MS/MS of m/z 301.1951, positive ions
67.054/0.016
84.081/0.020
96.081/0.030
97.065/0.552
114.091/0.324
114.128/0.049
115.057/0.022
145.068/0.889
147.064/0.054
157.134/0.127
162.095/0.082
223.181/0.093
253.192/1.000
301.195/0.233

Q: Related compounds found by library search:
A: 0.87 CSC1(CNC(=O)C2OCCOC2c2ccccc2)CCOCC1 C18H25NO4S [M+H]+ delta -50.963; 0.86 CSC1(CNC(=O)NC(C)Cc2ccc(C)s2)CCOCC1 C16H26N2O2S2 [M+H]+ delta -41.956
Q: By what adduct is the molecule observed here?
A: [M+H]+
Q: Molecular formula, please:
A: C15H28N2O2S
Q: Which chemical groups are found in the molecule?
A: urea, thioether
Q: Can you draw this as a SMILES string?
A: CSC1(CNC(=O)NCC2(C)CCCC2)CCOCC1
Q: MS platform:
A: Bruker timsTOF Pro 2
Q: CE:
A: 20 eV
Q: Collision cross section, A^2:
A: 176.9
